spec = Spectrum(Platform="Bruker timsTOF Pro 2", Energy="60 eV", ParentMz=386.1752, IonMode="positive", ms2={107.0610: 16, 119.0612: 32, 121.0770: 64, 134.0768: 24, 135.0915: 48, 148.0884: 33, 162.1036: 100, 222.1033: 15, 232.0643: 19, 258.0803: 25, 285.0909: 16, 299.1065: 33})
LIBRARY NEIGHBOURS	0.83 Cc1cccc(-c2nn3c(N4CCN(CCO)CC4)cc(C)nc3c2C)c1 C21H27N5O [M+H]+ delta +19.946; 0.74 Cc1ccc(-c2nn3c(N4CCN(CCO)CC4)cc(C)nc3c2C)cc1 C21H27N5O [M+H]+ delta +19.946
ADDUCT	[M+H]+
CANDIDATE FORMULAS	C15H32NO6PS (-2.3 ppm), C20H24ClN5O (+2.6 ppm), C15H21F6N5 (-5.7 ppm), C26H21F2N (+9.7 ppm); 80 CHNOPSFCl formulas within 10 ppm
FORMULA	C20H24ClN5O
FRAGMENTS	299.1065 C16H16ClN4+, 285.0909 C15H14ClN4+, 258.0803 C14H13ClN3+, 222.1033 C14H12N3+
SMILES	Cc1cc(N2CCN(CCO)CC2)n2nc(-c3cccc(Cl)c3)c(C)c2n1
